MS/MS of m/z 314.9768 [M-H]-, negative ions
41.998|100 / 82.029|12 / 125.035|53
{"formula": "C12H10Cl2N2O2S", "precursor_ion": "C12H9Cl2N2O2S-", "fragments": "41.998 CNO-", "diagnostic_ions": "41.998 = cyanate", "smiles": "O=c1cc(CSCc2ccc(Cl)c(Cl)c2)[nH]c(=O)[nH]1", "instrument": "Orbitrap ID-X", "collision_energy": "NCE 60"}
